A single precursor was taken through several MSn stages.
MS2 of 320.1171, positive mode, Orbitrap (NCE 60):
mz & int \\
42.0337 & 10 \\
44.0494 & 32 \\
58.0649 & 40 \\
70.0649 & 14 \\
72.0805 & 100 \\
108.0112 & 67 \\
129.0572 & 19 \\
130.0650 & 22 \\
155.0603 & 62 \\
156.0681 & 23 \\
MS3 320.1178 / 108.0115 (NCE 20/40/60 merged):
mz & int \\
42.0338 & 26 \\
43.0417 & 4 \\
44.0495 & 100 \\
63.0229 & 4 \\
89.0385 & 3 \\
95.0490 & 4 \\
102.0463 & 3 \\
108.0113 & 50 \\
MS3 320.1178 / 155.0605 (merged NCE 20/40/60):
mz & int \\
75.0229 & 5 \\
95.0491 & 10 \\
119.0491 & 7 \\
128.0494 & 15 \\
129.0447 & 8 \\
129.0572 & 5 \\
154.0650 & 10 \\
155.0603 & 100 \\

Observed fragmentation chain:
C14H18N5O2S+, minus C12H12N4 gives C2H6NO2S+
{"adduct": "[M+H]+", "formula": "C14H17N5O2S", "smiles": "CN(C)S(=O)(=O)CCn1cc(-c2ccc3[nH]ccc3c2)nn1"}
